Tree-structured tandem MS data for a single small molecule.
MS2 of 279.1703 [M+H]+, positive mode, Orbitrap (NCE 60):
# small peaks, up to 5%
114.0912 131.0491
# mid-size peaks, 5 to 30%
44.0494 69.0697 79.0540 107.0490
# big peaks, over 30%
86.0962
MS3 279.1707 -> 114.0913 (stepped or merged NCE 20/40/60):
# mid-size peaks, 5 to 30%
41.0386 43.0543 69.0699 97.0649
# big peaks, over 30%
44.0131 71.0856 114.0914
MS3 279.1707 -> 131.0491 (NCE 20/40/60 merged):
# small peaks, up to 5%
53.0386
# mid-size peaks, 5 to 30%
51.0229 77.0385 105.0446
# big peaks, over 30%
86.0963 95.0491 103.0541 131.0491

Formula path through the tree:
C15H23N2O3+ -(C9H11NO2)-> C6H12NO+
C15H23N2O3+ -(C6H16N2O2)-> C9H7O+
Write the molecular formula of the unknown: C15H22N2O3. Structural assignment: C(N)(CC)(CC)C(=O)NC(CC(=O)O)c1ccccc1.
